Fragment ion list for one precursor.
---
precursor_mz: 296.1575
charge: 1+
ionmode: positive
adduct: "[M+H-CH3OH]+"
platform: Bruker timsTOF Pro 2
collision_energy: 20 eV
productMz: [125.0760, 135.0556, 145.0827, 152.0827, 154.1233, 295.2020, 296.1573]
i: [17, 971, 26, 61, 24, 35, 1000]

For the [M+H-CH3OH]+ case the neutral comes to 296.1575 + 31.0189 = 327.1764 Da.
Accurate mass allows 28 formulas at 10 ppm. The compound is C16H23F2N3O2 (+1.8 ppm, 6 rings plus double bonds).
Working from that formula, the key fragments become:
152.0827 C7H10N3O+, loss of C8H10F2
135.0556 C7H7N2O+, loss of C8H13F2N
We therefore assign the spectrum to COC1(CNC(=O)c2cnn(C3CC3)c2)CCC(C(F)F)CC1, a compound of formula C16H23F2N3O2.
